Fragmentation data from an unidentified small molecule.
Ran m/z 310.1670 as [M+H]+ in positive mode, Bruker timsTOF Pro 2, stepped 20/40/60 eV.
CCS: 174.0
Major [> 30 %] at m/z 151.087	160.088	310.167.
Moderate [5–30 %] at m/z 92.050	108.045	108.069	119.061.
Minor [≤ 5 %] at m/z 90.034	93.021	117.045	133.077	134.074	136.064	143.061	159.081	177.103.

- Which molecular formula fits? C17H19N5O
- Groups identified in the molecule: methoxy; aniline nitrogen; nitrile; pyridine; piperazine
- Structural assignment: COc1ccnc(N2CCN(c3nc(C)ccc3C#N)CC2)c1
